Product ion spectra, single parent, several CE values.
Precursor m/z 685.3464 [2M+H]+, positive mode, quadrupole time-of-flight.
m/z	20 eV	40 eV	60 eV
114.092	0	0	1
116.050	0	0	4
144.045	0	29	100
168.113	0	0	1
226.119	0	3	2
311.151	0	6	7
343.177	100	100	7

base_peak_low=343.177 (C18H23N4O3+); base_peak_high=144.045 (C9H6NO+)
1. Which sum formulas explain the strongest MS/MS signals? 343.177 C18H23N4O3+, 144.045 C9H6NO+
2. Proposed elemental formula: C18H22N4O3
3. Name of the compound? (3aR,7aS)-5-(1H-indole-7-carbonyl)-1-(2-methoxyethyl)-octahydro-1H-imidazo[4,5-c]pyridin-2-one
4. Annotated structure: C12CN(C(=O)c3cccc4cc[nH]c34)CCC1N(CCOC)C(=O)N2
